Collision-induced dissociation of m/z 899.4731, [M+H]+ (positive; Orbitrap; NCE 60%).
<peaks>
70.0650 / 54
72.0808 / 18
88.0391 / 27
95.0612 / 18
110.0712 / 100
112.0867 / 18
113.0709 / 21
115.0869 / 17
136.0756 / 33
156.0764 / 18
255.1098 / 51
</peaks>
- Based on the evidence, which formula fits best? C41H62N12O11
- Assign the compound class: Carboxylic acids and derivatives / Amino acids, peptides, and analogues
- In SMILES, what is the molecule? CCC(C)C(NC(=O)C(Cc1ccc(O)cc1)NC(=O)C(NC(=O)C(CCCN=C(N)N)NC(=O)C(N)CC(=O)O)C(C)C)C(=O)NC(Cc1cnc[nH]1)C(=O)N1CCCC1C(=O)O
- What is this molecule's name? Angiotensin (1-7)
